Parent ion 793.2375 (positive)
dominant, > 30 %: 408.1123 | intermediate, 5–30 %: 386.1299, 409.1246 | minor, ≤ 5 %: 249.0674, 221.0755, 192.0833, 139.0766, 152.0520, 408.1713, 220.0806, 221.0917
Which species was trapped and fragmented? [2M+Na]+
Determine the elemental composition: C20H17F2N3O3
Annotated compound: 1-(4-fluoro-3-methylphenyl)-4-{3-[(3-fluorophenoxy)methyl]-1,2,4-oxadiazol-5-yl}pyrrolidin-2-one
What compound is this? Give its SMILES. Cc1cc(N2CC(c3nc(COc4cccc(F)c4)no3)CC2=O)ccc1F
MS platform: Bruker timsTOF Pro 2
Energy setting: 60 eV
Collision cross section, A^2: 256.2
